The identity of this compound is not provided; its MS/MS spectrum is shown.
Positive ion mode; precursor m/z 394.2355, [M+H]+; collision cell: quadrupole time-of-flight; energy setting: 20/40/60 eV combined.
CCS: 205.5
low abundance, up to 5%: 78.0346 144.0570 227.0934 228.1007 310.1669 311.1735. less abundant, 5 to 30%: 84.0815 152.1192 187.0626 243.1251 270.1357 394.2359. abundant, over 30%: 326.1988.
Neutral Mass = 393.2277
Precursor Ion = C21H28N7O+
Fragments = 326.1988 C18H24N5O+, 270.1357 C14H16N5O+, 243.1251 C13H15N4O+, 187.0626 C9H7N4O+, 152.1192 C8H14N3+, 84.0815 C5H10N+
Formula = C21H27N7O
Rdbe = 12
Groups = urea; pyridine; pyrrolidine; imidazole; pyrazole
Smiles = CC(C)(C)c1cc(NC(=O)N2CCCC2Cn2ccnc2)n(-c2ccccn2)n1
